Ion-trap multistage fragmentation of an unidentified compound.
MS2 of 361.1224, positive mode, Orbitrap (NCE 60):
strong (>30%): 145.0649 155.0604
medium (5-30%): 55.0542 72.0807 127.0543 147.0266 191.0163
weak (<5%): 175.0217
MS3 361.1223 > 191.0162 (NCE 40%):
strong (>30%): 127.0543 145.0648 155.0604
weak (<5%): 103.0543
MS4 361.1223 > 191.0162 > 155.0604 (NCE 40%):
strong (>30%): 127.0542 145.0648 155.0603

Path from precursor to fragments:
C18H21N2O4S+ -(C8H14N2O2)-> C10H7O2S+
How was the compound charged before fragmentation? [M+H-H2O]+. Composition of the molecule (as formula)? C18H22N2O5S. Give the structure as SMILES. CC(C)(CNC(=O)CCNS(=O)(=O)c1ccc2ccccc2c1)C(=O)O.
